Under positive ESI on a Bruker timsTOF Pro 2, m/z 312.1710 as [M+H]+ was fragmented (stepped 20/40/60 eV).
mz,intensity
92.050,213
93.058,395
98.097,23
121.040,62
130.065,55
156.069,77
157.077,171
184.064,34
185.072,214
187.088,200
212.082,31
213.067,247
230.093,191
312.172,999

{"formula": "C18H21N3O2", "smiles": "O=C(NC1CCCCC1)c1ncccc1OCc1ccncc1"}
